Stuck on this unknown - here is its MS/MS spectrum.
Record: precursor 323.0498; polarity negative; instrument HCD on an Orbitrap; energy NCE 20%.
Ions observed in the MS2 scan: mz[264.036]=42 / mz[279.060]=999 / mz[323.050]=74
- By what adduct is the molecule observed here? [M-H]-
- What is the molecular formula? C17H12N2O3S
- Assigned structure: COc1ccc2c(c1)sc1nc(O)c(-c3ccccc3)c(=O)n12
